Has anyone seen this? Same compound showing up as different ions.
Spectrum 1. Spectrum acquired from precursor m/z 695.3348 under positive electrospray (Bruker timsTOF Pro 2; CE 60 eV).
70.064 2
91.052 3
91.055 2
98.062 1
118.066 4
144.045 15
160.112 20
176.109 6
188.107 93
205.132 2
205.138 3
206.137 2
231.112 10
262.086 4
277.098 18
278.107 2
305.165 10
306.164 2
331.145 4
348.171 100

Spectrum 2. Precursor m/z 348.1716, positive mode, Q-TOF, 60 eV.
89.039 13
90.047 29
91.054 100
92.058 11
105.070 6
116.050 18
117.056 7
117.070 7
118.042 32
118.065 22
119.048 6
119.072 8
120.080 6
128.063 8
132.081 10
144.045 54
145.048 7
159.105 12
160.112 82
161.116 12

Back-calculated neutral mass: 347.1638 from 695.3348 as [2M+H]+; 347.1643 from 348.1716 as [M+H]+.
FORMULA	C21H21N3O2
FRAGMENTS	from the [M+H]+ precursor, 160.112 C11H14N+, 144.045 C9H6NO+, 118.065 C8H8N+, 91.054 C7H7+, 90.047 C7H6+
NAME	N-{[4-(pyrrolidine-1-carbonyl)phenyl]methyl}-1H-indole-3-carboxamide
SMILES	O=C(NCc1ccc(C(=O)N2CCCC2)cc1)c1c[nH]c2ccccc12
